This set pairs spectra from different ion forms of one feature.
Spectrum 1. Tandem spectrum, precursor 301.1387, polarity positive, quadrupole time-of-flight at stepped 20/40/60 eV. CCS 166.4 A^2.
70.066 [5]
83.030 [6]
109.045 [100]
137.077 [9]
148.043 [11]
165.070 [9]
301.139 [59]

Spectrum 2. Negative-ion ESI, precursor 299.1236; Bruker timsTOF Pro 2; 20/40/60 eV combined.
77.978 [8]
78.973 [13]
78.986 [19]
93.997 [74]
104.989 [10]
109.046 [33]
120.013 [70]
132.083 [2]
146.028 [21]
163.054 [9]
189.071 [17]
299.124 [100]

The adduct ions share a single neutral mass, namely 300.1314 from 301.1387 as [M+H]+, 300.1309 from 299.1236 as [M-H]-.
FORMULA: C14H21FN2O2S
FRAGMENTS: from the [M-H]- precursor, 146.028 C5H8NO2S-, 120.013 C3H6NO2S-, 109.046 C7H6F-, 93.997 CH4NO2S-, 78.986 CH3O2S-
SMILES: CC(Cc1ccccc1F)NC1CC(NS(C)(=O)=O)C1
NAME: N-(3-{[1-(2-fluorophenyl)propan-2-yl]amino}cyclobutyl)methanesulfonamide
